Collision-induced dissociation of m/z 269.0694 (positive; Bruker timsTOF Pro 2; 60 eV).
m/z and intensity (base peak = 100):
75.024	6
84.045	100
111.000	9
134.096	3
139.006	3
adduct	[M+H]+
formula	C12H13ClN2O3
smiles	O=C1CC(NC(=O)COc2ccc(Cl)cc2)CN1
